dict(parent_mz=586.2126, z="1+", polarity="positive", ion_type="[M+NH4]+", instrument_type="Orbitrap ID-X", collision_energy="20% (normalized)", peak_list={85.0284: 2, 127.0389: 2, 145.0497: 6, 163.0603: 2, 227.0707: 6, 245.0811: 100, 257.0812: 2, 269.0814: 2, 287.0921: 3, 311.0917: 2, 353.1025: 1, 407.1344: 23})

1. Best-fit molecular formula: C26H32O14
2. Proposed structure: OCC1OC(Oc2cc(O)cc(C=Cc3ccc(OC4OC(CO)C(O)C(O)C4O)cc3O)c2)C(O)C(O)C1O
3. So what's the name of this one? Mulberroside A
